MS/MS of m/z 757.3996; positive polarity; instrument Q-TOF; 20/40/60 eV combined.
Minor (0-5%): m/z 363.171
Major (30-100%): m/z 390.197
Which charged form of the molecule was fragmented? [2M+Na]+
Exact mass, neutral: 367.2060
From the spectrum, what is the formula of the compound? C22H26FN3O
